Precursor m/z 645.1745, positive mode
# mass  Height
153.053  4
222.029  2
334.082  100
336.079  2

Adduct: [2M+Na]+
Formula: C15H18ClNO4
Smiles: c1(Cl)ccc(CN(CC(=O)O)C(=O)C2CC(OC)C2)cc1
Instrument: Bruker timsTOF Pro 2
Collision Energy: 40 eV
Ccs: 240.9
